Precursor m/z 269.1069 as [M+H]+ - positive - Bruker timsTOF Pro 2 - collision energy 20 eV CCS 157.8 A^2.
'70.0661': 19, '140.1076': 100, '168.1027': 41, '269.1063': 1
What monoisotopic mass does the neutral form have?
268.0994
Formulas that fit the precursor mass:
C11H16N4O2S (+0.8 ppm), C11H13F5N2 (-1.0 ppm), C6H11F3N8O (-4.4 ppm), C9H21N2O3PS (-5.3 ppm); 23 CHNOPSFCl formulas within 10 ppm
What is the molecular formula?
C11H16N4O2S
For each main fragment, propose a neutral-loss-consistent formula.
168.1027 C9H14NO2+; 140.1076 C8H14NO+; 70.0661 C4H8N+
Diagnostic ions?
70.0661 = pyrrolinium (proline/pyrrolidine immonium)
Unsaturation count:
6
Molecular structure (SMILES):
CC(C)C(=O)N1CCCC1C(=O)Nc1nncs1
What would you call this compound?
1-(2-methylpropanoyl)-N-(1,3,4-thiadiazol-2-yl)pyrrolidine-2-carboxamide
